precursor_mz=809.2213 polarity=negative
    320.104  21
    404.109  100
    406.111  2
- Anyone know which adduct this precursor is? [2M-H]-
- Give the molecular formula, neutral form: C22H19N3O3S
- Rings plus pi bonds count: 15
- SMILES: O=C(Nc1cccc(C(=O)NC2CC2)c1)c1ccc(NC(=O)c2cccs2)cc1
- Instrument: Bruker timsTOF Pro 2
- Collision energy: 20/40/60 eV combined
- Collision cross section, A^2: 285.5
